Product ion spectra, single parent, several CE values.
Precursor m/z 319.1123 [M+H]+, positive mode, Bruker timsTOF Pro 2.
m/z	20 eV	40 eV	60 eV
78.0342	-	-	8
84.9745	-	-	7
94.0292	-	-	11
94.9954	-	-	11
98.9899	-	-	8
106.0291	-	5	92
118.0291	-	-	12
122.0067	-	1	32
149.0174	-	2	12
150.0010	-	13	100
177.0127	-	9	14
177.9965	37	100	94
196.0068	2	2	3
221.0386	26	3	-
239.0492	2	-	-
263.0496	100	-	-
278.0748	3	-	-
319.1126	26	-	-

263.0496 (C12H11N2O3S+) rules the low-energy spectrum, and 150.0010 (C7H4NOS+) rules the high-energy one.
Q: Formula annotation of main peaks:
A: 263.0496 C12H11N2O3S+; 221.0386 C10H9N2O2S+; 177.9965 C8H4NO2S+; 177.0127 C8H5N2OS+; 150.0010 C7H4NOS+; 149.0174 C7H5N2S+; 122.0067 C6H4NS+; 106.0291 C6H4NO+
Q: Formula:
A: C16H18N2O3S
Q: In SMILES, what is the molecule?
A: O=C(c1csc(-c2ccoc2)n1)N1CCOCC1CC1CC1
